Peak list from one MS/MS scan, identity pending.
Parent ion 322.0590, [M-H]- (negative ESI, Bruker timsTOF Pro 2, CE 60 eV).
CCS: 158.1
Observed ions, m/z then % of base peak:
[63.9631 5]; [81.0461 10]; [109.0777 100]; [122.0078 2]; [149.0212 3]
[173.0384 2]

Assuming [M-H]-, subtracting the adduct gives 322.0590 + 1.0073 = 323.0663 Da for the neutral.
Formula: C10H12F3N5O2S, -0.3 ppm, RDBE 6 (one of 72 candidates at 10 ppm).
Identify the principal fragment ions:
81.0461 C4H5N2-, loss of C6H6F3N3O2S
63.9631 O2S-, loss of C10H11F3N5
Bond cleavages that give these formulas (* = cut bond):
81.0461 *c1cn(*)c(C)n1
Conclusion: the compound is CCn1cc(S(=O)(=O)Nc2c[nH]nc2C(F)(F)F)nc1C, formula C10H12F3N5O2S.
